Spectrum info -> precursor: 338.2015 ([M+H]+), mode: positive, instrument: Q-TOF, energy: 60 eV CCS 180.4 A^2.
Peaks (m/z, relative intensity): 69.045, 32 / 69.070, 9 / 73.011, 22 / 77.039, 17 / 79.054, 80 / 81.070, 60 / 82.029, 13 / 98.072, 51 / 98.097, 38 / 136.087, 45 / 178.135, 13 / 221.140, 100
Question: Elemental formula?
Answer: C16H27N5OS
Question: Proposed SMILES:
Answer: CSC1(CNC(=O)N2CCCC(Cn3nc(C)nc3C)C2)CC1
